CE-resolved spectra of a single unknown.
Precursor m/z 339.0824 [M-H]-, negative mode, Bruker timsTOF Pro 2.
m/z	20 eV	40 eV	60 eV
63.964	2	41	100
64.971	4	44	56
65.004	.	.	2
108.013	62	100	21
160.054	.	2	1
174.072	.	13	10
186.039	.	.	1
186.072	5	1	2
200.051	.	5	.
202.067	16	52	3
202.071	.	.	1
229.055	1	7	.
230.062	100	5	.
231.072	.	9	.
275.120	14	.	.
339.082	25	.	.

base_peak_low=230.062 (C13H9FNO2-); base_peak_high=63.964 (O2S-)
{"fragments": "230.062 C13H9FNO2-; 202.067 C12H9FNO-; 174.072 C11H9FN-; 108.013 C2H6NO2S-; 64.971 HO2S-; 63.964 O2S-", "formula": "C15H17FN2O4S", "name": "5-(dimethylsulfamoyl)-N-(4-fluoro-3-methylphenyl)-2-methylfuran-3-carboxamide", "smiles": "N(C(=O)c1cc(S(=O)(=O)N(C)C)oc1C)c1ccc(F)c(C)c1"}
